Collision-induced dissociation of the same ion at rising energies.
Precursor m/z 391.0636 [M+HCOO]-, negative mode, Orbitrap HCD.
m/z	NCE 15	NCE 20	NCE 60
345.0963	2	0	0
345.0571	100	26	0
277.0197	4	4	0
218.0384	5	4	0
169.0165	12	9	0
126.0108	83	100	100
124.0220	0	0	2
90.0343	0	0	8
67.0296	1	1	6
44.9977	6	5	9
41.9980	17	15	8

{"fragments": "345.0571 C16H14ClN4OS-, 41.9980 CNO-", "formula": "C16H15ClN4OS", "smiles": "O=C(NCC(c1ccsc1)n1cccn1)Nc1ccccc1Cl", "name": "1-(2-chlorophenyl)-3-[2-(1H-pyrazol-1-yl)-2-(thiophen-3-yl)ethyl]urea"}
